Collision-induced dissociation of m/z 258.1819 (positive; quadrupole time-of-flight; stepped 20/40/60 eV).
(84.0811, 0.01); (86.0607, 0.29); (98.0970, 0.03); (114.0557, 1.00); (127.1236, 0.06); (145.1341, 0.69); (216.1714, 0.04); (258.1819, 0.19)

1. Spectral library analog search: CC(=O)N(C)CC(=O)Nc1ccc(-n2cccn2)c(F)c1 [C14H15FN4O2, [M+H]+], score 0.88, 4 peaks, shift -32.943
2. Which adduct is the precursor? [M+H]+
3. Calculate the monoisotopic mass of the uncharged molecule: 257.1739
4. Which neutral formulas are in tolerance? C12H23N3O3 (+2.7 ppm), C10H20FN7 (-7.0 ppm), C12H23F4N (-7.9 ppm)
5. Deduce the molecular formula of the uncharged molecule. C12H23N3O3
6. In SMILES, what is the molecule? O=C(C)N(C)CC(=O)N1CCN(CC(C)O)CC1
7. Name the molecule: N-(2-{4-[(2S)-2-hydroxypropyl]piperazin-1-yl}-2-oxoethyl)-N-methylacetamide
